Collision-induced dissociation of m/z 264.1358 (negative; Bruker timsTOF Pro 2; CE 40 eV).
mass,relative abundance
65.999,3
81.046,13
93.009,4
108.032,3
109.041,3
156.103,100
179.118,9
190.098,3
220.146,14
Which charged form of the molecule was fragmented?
[M-H]-
What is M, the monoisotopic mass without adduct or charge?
265.1426
What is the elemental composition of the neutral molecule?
C13H19N3O3
Which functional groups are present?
carboxylic acid; amide; piperidine; pyrazole
Compound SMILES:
Cc1[nH]ncc1C(=O)N1CCCC(CCC(=O)O)C1
